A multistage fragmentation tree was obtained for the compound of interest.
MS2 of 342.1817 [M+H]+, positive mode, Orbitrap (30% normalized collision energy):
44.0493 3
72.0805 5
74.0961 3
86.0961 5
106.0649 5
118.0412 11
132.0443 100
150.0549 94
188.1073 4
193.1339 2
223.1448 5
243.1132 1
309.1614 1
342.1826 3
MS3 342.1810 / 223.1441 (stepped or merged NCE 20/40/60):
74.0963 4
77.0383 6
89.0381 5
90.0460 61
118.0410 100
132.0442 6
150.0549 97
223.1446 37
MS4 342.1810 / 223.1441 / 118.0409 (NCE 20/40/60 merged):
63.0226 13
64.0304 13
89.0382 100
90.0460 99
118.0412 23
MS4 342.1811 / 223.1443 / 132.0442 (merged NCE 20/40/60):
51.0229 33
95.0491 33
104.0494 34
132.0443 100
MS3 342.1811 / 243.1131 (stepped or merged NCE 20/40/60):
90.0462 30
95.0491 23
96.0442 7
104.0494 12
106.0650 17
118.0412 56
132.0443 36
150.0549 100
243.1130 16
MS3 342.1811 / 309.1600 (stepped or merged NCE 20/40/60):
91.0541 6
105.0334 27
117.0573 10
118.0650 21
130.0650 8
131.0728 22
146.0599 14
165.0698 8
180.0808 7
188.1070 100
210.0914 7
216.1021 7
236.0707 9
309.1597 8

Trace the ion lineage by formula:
C19H24N3O3+, minus C7H5NO gives C12H19N2O2+, minus C4H13N2O gives C8H6O+
C19H24N3O3+, minus C7H5NO gives C12H19N2O2+, minus C4H13NO gives C8H6NO+
C19H24N3O3+, minus H3NO gives C19H21N2O2+
{"formula": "C19H23N3O3", "smiles": "N(C(=O)N(CCCC)Cc1ccc(C(=O)NO)cc1)c1ccccc1", "name": "Nexturastat A"}
